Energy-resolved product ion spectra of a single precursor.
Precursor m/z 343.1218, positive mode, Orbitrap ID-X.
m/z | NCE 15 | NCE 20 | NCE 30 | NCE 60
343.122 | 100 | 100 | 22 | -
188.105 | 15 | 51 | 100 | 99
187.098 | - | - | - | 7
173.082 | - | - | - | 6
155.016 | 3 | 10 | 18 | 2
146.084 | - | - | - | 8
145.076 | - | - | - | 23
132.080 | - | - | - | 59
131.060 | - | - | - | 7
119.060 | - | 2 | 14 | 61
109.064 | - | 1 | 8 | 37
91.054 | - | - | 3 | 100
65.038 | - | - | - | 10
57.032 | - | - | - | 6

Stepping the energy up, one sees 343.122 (C17H19N4O2S+) lose its lead to 91.054 (C7H7+).
Adduct	[M+H]+
Fragments	188.105 C10H12N4+, 155.016 C7H7O2S+, 91.054 C7H7+
Formula	C17H18N4O2S
Smiles	Cc1ccc(S(=O)(=O)n2nc(-c3ccc(C)c(C)c3)nc2N)cc1
Name	3-(3,4-DIMETHYLPHENYL)-1-(4-METHYLBENZENESULFONYL)-1H-1,2,4-TRIAZOL-5-AMINE
